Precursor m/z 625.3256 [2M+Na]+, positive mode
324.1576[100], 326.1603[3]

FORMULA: C18H23NO3
RDBE: 8
INSTRUMENT: Bruker timsTOF Pro 2
COLLISION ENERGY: 20 eV
CCS: 245.4
